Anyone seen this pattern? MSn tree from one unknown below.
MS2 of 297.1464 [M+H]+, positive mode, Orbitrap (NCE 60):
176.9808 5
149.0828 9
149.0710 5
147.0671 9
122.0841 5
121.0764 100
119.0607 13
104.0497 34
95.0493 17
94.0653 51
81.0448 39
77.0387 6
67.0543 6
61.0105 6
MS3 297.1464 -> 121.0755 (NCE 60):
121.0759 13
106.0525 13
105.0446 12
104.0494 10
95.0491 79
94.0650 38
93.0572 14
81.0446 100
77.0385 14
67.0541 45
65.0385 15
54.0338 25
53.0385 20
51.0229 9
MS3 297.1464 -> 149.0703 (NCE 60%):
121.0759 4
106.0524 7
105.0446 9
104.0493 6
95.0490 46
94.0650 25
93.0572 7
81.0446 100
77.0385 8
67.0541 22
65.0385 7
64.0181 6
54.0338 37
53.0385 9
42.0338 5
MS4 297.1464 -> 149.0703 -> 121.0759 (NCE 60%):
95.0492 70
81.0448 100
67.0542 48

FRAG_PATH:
C15H17N6O+ -(C8H8N4O)-> C7H9N2+
C15H17N6O+ -(C7H8N4)-> C8H9N2O+ -(CO)-> C7H9N2+
{"formula": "C15H16N6O", "smiles": "Cc1[nH]nc2ncc(NC(=O)C3CCn4cncc4C3)cc12"}
